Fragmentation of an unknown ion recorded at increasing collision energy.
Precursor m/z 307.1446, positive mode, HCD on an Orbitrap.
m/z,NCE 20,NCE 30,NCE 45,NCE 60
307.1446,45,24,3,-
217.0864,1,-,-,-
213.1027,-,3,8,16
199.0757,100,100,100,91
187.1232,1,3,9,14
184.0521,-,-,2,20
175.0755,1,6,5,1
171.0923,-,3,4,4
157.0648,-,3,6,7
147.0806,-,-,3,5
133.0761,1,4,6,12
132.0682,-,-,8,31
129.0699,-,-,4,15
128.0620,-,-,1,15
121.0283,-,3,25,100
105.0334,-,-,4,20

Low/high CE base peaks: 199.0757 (C13H11O2+) / 121.0283 (C7H5O2+).
- What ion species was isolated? [M+H]+
- Give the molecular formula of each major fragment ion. 213.1027 C13H13N2O+; 199.0757 C13H11O2+; 187.1232 C12H15N2+; 184.0521 C12H8O2+; 133.0761 C8H9N2+; 132.0682 C8H8N2+; 129.0699 C10H9+; 128.0620 C10H8+
- Write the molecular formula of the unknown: C19H18N2O2
- Tentative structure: Nc1ccccc1NC1=C2C(=O)c3ccccc3OC2CCC1
